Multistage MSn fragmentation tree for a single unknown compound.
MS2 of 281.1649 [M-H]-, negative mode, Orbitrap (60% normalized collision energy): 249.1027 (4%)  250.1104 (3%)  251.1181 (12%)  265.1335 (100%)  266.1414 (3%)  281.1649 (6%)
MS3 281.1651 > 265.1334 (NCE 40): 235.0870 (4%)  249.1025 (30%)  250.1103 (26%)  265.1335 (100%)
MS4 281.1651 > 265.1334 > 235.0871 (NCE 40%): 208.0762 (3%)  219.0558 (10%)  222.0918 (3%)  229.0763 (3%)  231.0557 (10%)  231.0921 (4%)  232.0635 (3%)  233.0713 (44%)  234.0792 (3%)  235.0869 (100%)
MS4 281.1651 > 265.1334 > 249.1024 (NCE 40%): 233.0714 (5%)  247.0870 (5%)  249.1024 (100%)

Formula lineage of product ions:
C18H21N2O- -(CH4)-> C17H17N2O- -(C2H6)-> C15H11N2O-
C18H21N2O- -(CH4)-> C17H17N2O- -(CH4)-> C16H13N2O-
{"formula": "C18H22N2O", "smiles": "CC(C)(C)c1cc(C=C(C#N)C#N)cc(C(C)(C)C)c1O", "name": "Malonoben"}
